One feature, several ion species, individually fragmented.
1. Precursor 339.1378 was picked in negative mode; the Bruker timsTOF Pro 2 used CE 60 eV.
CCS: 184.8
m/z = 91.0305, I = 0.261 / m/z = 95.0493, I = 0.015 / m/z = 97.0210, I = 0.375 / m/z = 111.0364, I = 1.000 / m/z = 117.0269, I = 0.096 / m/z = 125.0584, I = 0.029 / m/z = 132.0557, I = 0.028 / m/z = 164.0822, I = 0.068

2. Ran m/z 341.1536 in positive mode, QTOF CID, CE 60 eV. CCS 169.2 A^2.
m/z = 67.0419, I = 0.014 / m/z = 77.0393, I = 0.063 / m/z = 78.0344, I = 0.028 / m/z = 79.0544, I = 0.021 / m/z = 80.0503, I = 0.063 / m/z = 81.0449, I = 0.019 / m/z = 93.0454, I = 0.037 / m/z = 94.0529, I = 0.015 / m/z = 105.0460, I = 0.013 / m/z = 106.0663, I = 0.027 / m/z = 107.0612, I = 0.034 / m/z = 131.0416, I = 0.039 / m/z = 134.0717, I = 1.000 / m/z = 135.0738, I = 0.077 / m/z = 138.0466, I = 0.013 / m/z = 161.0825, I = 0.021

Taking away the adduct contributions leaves 340.1451 from 339.1378 as [M-H]-, 340.1463 from 341.1536 as [M+H]+.
State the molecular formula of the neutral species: C14H18F2N6O2
For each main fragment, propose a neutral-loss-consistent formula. from the [M+H]+ precursor, 134.0717 C7H8N3+, 131.0416 C5H5F2N2+
Proposed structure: COCc1nc2n(n1)CC(NC(=O)Cn1ccc(C(F)F)n1)CC2
